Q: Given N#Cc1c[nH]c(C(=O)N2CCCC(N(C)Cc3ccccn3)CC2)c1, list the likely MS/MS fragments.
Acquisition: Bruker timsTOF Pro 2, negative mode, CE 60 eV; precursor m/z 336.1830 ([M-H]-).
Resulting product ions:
Peak m/z	intensity (%)	ion
89.0149	2	C5HN2-
90.0228	100	C5H2N2-
91.0308	75	C5H3N2-
104.0384	37	C6H4N2-
117.0455	17	C7H5N2-
118.0171	23
134.0356	4	C6H4N3O-
146.0347	12	C7H4N3O-
148.0512	14	C7H6N3O-
160.0517	26	C8H6N3O-
160.0600	6
174.0683	4	C9H8N3O-
176.0833	3	C9H10N3O-
186.0653	3	C10H8N3O-
188.0810	2	C10H10N3O-
201.0771	4	C10H9N4O-
214.0978	3	C12H12N3O-
243.1254	2	C13H15N4O-
